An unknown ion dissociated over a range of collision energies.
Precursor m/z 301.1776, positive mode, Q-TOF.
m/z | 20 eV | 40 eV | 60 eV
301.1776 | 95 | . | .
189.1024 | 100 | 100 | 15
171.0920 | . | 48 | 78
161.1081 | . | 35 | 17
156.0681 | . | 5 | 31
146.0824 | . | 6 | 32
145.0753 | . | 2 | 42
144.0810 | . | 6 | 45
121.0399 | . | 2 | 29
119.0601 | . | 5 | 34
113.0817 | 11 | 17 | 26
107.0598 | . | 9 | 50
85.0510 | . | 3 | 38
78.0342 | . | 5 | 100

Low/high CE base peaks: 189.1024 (C11H13N2O+) / 78.0342 (C5H4N+).
Question: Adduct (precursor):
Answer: [M+H]+
Question: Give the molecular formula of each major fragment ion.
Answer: 189.1024 C11H13N2O+; 171.0920 C11H11N2+; 161.1081 C10H13N2+; 156.0681 C10H8N2+; 146.0824 C9H10N2+; 145.0753 C9H9N2+; 144.0810 C10H10N+; 119.0601 C7H7N2+
Question: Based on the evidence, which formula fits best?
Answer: C15H20N6O
Question: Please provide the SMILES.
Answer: CCn1cnnc1NC(=O)C1CN(c2ccccn2)CC1C
